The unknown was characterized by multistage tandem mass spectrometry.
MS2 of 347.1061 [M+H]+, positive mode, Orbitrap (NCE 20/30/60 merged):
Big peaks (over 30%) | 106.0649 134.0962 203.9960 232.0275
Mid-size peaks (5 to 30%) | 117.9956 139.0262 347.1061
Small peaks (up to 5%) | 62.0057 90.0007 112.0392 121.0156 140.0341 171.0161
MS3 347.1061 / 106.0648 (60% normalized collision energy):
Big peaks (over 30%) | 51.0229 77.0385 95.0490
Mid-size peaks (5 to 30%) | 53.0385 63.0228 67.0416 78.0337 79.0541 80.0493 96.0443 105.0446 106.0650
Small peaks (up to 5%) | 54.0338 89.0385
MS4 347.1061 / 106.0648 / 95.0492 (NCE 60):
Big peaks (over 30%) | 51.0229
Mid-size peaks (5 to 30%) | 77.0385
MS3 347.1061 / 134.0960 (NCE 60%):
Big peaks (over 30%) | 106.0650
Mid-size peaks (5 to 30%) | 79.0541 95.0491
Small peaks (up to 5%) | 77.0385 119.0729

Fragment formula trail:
C17H19N2O4S+, minus C10H11NO4S gives C7H8N+
C17H19N2O4S+, minus C8H7NO4S gives C9H12N+
Formula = C17H18N2O4S
Smiles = CCS(=O)(=O)c1c[nH]c(=O)c(C(=O)N2CCCc3ccccc32)c1
